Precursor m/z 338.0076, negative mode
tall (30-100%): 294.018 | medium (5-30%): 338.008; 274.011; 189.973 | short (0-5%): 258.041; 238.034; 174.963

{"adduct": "[M-H]-", "neutral_mass": "339.0144", "formula": "C12H12ClF2NO4S", "precursor_ion": "C12H11ClF2NO4S-", "fragments": "294.018 C11H11ClF2NO2S-, 274.011 C11H10ClFNO2S-, 258.041 C11H10F2NO2S-, 238.034 C11H9FNO2S-, 189.973 C6H5ClNO2S-", "groups": "carboxylic acid, sulfonamide, benzene ring, aryl chloride", "smiles": "O=C(O)c1ccc(S(=O)(=O)NC2CCC(F)(F)C2)c(Cl)c1", "instrument": "Orbitrap ID-X", "collision_energy": "20% (normalized)"}
